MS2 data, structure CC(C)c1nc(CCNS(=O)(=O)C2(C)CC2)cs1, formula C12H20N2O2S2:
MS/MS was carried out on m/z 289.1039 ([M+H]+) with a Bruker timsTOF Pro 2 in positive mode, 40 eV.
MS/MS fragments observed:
- (84.081,9)
- (85.011,32) C4H5S+
- (100.022,7) C4H6NS+
- (108.082,2)
- (112.022,6) C5H6NS+
- (126.038,4) C6H8NS+
- (127.045,8) C6H9NS+
- (138.038,21) C7H8NS+
- (139.045,70) C7H9NS+
- (141.061,23) C7H11NS+
- (142.069,44) C7H12NS+
- (154.069,100) C8H12NS+
- (169.080,5) C8H13N2S+
- (180.085,3)
- (194.100,3)
- (289.105,3) C12H21N2O2S2+
